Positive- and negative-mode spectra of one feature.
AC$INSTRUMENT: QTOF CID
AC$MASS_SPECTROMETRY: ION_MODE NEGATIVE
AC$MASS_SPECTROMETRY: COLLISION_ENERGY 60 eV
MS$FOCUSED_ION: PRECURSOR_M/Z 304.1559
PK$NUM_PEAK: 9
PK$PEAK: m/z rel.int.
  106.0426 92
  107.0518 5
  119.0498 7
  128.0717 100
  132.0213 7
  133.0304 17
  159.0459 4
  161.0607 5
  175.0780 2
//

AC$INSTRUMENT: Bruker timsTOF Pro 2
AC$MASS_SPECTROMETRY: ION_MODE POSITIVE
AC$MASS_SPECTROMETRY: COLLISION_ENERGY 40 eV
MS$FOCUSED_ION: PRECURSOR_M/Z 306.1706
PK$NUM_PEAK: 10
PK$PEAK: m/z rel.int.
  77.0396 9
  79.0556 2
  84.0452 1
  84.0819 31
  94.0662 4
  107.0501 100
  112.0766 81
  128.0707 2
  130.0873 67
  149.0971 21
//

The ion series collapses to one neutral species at 305.1632 from 304.1559 as [M-H]-; 305.1633 from 306.1706 as [M+H]+.
Determine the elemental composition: C17H23NO4
Annotated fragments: from the [M-H]- precursor, 133.0304 C8H5O2-; 132.0213 C8H4O2-; 128.0717 C6H10NO2-; 119.0498 C8H7O-; 106.0426 C7H6O-
Give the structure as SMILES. CC(C)Oc1cccc(CC(=O)N2CCC(C(=O)O)CC2)c1
